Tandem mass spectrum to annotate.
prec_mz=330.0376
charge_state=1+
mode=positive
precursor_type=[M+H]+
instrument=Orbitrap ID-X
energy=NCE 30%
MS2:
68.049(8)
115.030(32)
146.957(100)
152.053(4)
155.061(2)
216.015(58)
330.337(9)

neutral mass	329.0304
precursor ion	C12H13FN3O3S2+
fragments	216.015 C8H10NO2S2+; 146.957 C4H3O2S2+; 115.030 C4H4FN2O+; 68.049 C4H6N+
formula	C12H12FN3O3S2
rdbe	8
groups	sulfonamide, pyrrolidine, thiophene, pyrimidine, aryl fluoride
smiles	c1(F)cnc(OC2CCN(S(=O)(=O)c3cccs3)C2)nc1
